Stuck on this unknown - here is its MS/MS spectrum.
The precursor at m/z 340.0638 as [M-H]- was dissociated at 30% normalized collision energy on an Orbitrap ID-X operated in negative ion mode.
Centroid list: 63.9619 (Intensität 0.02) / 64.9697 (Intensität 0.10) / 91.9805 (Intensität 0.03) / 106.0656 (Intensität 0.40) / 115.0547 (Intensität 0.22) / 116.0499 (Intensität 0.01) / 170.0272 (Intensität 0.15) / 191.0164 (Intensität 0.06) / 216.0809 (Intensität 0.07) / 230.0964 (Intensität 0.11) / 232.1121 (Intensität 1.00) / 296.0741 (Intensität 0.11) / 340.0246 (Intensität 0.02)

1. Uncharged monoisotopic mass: 341.0722
2. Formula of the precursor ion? C18H14NO4S-
3. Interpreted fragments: 296.0741 C17H14NO2S-; 170.0272 C7H8NO2S-; 106.0656 C7H8N-
4. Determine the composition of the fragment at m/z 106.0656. C7H8N-
5. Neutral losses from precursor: CO2 (carbon dioxide) to 296.0741
6. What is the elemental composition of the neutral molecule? C18H15NO4S
7. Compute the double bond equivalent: 12
8. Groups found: carboxylic acid; aniline nitrogen; sulfonamide; benzene ring
9. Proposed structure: CN(c1ccccc1C(=O)O)S(=O)(=O)c1cccc2ccccc12
10. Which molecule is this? 2-[methyl(1-naphthylsulfonyl)amino]benzoic acid
